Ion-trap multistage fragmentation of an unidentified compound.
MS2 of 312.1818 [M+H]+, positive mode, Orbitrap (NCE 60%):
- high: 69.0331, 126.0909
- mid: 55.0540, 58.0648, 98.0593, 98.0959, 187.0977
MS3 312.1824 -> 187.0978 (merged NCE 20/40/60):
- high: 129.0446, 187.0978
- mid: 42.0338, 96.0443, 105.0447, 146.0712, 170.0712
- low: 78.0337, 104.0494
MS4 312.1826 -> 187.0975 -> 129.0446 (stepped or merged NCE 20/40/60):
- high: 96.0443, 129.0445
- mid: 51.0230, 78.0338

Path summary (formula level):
C17H22N5O+ -(C7H11NO)-> C10H11N4+ -(C2H6N2)-> C8H5N2+
{"formula": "C17H21N5O", "smiles": "Cc1nc(NC(C)CN2CCCC2=O)cc(-c2ccccn2)n1"}
